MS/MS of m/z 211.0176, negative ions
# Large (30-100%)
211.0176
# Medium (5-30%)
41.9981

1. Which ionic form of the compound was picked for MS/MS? [M-H]-
2. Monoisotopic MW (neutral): 212.0256
3. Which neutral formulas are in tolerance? C5H6F2N2O5 (+1.9 ppm), C8H8N2O3S (-3.2 ppm), C10H9ClO3 (+4.0 ppm), C6H2F2N6O (-4.4 ppm); 9 CHNOPSFCl formulas within 5 ppm
4. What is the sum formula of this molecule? C8H8N2O3S
5. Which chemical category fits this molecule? Benzene and substituted derivatives / Sulfanilides
6. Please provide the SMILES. O=C1CN(c2ccccc2)S(=O)(=O)N1
7. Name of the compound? PTP1B-IN-1
8. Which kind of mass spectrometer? Orbitrap ID-X
9. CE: 20% (normalized)
